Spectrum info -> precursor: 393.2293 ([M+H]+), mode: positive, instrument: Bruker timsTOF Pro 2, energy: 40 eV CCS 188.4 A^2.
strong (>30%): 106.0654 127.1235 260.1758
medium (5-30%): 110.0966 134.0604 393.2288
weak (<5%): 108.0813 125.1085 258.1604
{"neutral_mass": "392.2212", "fragments": "260.1758 C15H22N3O+, 134.0604 C8H8NO+, 127.1235 C7H15N2+, 110.0966 C7H12N+, 106.0654 C7H8N+", "formula": "C23H28N4O2", "smiles": "CC(C(=O)N1CC2CCCN(C(=O)C(C)c3cccnc3)C2C1)c1cccnc1"}
